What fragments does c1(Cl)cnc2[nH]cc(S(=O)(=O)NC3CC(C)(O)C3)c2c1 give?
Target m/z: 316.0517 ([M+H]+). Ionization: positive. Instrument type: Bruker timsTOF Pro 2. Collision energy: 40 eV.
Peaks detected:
>30%: 167.001 / 152.014
5-30%: 231.995 [C7H7ClN3O2S+] / 214.969 [C7H4ClN2O2S+] / 169.015 / 151.006 [C7H4ClN2+] / 117.045 [C7H5N2+] / 84.081 [C5H10N+]
<5%: 141.022 / 133.064 / 118.052 [C7H6N2+]
